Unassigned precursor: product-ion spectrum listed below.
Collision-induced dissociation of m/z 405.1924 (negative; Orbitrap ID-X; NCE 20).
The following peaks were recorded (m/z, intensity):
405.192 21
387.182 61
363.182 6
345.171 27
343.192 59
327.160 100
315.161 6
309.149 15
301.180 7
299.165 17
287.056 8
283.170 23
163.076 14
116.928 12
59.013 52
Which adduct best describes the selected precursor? [M-H]-
MS2 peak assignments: 387.182 C22H27O6-, 343.192 C21H27O4-, 327.160 C20H23O4-
Losses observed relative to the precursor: H2O (water) to 387.182
What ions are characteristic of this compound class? 59.013 = acetate or sugar cross-ring ion
Identify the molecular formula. C22H30O7
Number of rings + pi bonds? 8
Predicted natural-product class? Terpenoids / Diterpenoids
What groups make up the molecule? ester, ketone, alcohol
Elucidated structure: C=C1C(=O)C23C(O)C1CCC2C12COC3(O)C(O)C1C(C)(C)CCC2OC(C)=O
What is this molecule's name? Lasiokaurin
Organisms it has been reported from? Isodon longitubus, Isodon rugosus, Isodon rubescens and 9 more
